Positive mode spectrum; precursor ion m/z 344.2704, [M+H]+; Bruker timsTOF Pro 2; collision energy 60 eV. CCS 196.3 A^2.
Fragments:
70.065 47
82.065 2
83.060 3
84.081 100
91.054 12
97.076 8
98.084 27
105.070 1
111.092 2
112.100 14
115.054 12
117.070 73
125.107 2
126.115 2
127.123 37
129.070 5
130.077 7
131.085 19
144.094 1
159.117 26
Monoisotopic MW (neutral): 343.2624. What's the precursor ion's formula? C21H34N3O+. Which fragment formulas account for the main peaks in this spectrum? 127.123 C7H15N2+, 117.070 C9H9+, 98.084 C5H10N2+, 84.081 C5H10N+, 70.065 C4H8N+. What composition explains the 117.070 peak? C9H9+. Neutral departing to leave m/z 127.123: C14H19NO. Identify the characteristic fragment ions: 91.054 = benzyl/tropylium. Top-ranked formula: C21H33N3O. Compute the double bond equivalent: 7. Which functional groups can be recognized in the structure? amide, tertiary amine, benzene ring, piperazine. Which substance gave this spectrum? 3-(4-ethylpiperazin-1-yl)-N-[1-(5,6,7,8-tetrahydronaphthalen-2-yl)ethyl]propanamide. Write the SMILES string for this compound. CCN1CCN(CCC(=O)NC(C)c2ccc3c(c2)CCCC3)CC1.
